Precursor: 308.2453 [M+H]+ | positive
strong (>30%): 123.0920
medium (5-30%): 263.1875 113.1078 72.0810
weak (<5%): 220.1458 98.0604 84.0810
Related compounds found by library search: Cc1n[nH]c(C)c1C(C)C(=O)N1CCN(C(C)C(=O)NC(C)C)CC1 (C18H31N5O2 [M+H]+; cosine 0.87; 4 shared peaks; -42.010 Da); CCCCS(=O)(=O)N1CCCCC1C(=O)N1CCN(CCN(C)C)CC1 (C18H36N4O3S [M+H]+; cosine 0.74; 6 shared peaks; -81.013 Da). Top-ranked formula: C16H29N5O. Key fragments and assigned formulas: 263.1875 C14H23N4O+, 123.0920 C7H11N2+, 113.1078 C6H13N2+, 98.0604 C5H8NO+, 72.0810 C4H10N+. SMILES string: Cc1n[nH]c(C)c1C(C)C(=O)N1CCN(CCN(C)C)CC1. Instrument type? Bruker timsTOF Pro 2. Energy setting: 40 eV. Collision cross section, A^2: 170.1.
